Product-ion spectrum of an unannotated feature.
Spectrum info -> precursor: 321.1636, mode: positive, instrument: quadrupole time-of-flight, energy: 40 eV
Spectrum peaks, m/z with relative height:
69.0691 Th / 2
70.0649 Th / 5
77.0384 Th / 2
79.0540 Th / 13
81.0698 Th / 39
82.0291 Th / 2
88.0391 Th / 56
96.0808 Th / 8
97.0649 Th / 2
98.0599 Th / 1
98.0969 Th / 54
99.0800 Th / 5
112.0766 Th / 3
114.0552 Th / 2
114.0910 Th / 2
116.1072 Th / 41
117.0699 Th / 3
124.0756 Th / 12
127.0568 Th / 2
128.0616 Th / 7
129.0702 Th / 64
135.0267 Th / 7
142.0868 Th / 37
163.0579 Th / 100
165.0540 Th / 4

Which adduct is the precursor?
[M+H]+
Formula:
C17H24N2O2S
Can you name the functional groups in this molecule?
alcohol, urea, thioether, benzene ring, piperidine
Molecular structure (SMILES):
O=C(NCC1SCCc2ccccc21)N1CCCC(CO)C1
